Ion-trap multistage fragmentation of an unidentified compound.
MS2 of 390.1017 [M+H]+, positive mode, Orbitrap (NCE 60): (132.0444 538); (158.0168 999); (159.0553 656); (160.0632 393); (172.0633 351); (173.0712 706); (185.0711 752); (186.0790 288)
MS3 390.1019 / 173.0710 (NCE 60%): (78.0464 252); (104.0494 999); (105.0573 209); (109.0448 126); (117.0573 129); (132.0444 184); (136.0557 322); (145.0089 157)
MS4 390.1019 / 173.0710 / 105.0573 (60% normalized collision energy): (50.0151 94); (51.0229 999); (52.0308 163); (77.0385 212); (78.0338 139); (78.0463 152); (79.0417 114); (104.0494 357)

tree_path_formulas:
C19H18ClFN3O3+, minus C9H9ClFNO2 gives C10H9N2O+, minus C3H2NO gives C7H7N+
Formula	C19H17ClFN3O3
Smiles	C1CN(c2ccc(F)c(Cl)c2)C(=O)C1Nc1ccc2oc(COC)nc2c1
